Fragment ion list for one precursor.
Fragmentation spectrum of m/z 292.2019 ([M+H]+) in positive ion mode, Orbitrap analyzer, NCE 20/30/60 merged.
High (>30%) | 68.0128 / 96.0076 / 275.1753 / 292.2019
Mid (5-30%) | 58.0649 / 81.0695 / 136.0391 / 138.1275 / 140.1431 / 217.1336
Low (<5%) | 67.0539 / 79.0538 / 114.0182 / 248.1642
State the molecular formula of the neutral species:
C16H25N3O2
Which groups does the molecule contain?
amide; primary amine; pyrrolidine
Structure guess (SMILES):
CC(C)(N)c1nocc1C(=O)N1CCC2(CCCCC2)C1
